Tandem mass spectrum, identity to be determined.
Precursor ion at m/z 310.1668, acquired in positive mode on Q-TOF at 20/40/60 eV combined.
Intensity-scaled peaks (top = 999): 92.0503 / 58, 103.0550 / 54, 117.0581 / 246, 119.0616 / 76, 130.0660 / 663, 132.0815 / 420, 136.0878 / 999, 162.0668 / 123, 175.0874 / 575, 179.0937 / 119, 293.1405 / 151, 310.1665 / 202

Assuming [M+H]+, subtracting the adduct gives 310.1668 - 1.0073 = 309.1595 Da for the neutral.
21 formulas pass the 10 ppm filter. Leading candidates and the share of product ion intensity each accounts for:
C17H19N5O +1.8 ppm, 100%
C14H20FN5O2 -1.9 ppm, 100%
C15H24N3O2P -3.5 ppm, 100%
Result: C17H19N5O (+1.8 ppm, RDBE 11). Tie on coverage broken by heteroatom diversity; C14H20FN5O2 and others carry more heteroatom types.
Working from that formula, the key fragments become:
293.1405 C17H17N4O+, loss of ammonia (H3N)
175.0874 C10H11N2O+, loss of C7H9N3
162.0668 C8H8N3O+, loss of C9H12N2
136.0878 C7H10N3+, loss of C10H10N2O
132.0815 C9H10N+, loss of C8H10N4O
130.0660 C9H8N+, loss of C8H12N4O
117.0581 C8H7N+, loss of C9H13N4O
Here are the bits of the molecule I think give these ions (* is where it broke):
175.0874 *C(=O)NC(c1ccncc1)C1CC1
162.0668 *C(=O)Nc1ccc(C2CC2)nn1
136.0878 *Nc1ccc(C2CC2)nn1
132.0815 *C(c1ccncc1)C1CC1
Answer: C17H19N5O, O=C(Nc1ccc(C2CC2)nn1)NC(c1ccncc1)C1CC1
